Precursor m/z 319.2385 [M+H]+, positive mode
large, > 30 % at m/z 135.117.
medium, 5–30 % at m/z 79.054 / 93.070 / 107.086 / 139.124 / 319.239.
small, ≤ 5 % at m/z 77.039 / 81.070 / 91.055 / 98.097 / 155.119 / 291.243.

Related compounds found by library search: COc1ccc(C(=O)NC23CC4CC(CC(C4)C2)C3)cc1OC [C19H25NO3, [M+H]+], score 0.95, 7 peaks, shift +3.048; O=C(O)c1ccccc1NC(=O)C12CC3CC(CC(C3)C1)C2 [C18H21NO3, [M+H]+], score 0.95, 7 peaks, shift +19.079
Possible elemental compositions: C19H30N2O2 (+1.6 ppm), C16H31FN2O3 (-2.0 ppm), C17H35O3P (-3.6 ppm), C16H34N2O2S (-9.0 ppm); 11 CHNOPSFCl formulas within 10 ppm
Formula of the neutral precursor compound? C19H30N2O2
Groups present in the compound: amide; piperidine
Name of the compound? N-{[1-(adamantane-1-carbonyl)piperidin-4-yl]methyl}acetamide
Which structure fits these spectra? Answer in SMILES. CC(=O)NCC1CCN(C(=O)C23CC4CC(CC(C4)C2)C3)CC1
Instrument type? Bruker timsTOF Pro 2
Which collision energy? 20/40/60 eV combined
Collision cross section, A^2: 178.1
